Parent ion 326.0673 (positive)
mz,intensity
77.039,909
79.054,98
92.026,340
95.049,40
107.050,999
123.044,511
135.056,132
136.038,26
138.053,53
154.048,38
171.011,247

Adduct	[M+H]+
Candidate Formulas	C12H14F3NO4S (+1.4 ppm), C12H13Cl2N7 (-2.8 ppm), C8H14F3NO9 (-6.3 ppm); 78 CHNOPSFCl formulas within 10 ppm
Formula	C12H14F3NO4S
Diagnostic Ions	77.039 = phenyl
Smiles	COc1ccc(S(=O)(=O)N2CCC(O)(C(F)(F)F)C2)cc1
Name	1-(4-methoxybenzenesulfonyl)-3-(trifluoromethyl)pyrrolidin-3-ol
Instrument	Bruker timsTOF Pro 2
Collision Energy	40 eV
Ccs	162.8
